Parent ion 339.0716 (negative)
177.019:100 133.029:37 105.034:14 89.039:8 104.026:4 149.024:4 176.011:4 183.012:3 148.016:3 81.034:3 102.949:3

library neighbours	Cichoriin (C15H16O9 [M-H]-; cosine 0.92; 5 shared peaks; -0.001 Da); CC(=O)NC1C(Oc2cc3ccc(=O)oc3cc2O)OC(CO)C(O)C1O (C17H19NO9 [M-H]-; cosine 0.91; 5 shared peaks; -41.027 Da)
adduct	[M-H]-
neutral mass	340.0794
formula	C15H16O9
fragments	177.019 C9H5O4-; 176.011 C9H4O4-; 149.024 C8H5O3-; 133.029 C8H5O2-
smiles	O=c1ccc2cc(OC3OC(CO)C(O)C(O)C3O)c(O)cc2o1
name	Esculin
reported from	Fraxinus ornus, Fraxinus longicuspis, Taraxacum officinale, Olea europaea and 16 more
instrument	Orbitrap ID-X
collision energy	NCE 60
